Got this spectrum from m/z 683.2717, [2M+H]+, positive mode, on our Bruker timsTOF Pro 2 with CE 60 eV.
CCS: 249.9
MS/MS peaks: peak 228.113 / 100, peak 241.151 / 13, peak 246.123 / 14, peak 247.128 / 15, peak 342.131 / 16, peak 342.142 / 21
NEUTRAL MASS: 341.1310
FORMULA: C17H19N5OS
FRAGMENTS: 228.113 C13H14N3O+
SMILES: Cc1nc(C(=O)N(C)c2nccs2)nn1-c1ccccc1C(C)C
